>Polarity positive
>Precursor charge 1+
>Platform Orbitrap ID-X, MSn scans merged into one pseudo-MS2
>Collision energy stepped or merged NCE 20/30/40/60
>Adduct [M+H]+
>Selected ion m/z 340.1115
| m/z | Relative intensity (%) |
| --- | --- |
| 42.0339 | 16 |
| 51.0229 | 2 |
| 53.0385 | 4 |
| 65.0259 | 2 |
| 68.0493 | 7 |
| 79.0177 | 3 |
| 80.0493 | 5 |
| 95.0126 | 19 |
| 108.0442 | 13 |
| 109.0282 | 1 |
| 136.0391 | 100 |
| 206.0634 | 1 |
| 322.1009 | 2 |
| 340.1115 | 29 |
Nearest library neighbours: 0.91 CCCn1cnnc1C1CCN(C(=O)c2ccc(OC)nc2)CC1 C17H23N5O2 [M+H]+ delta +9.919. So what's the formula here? C18H17N3O2S. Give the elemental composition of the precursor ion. C18H18N3O2S+. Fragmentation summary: 136.0391 C7H6NO2+; 108.0442 C6H6NO+; 68.0493 C4H6N+. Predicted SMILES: Cc1ccc(-c2nc(NC(=O)c3ccc(=O)n(C)c3)sc2C)cc1.
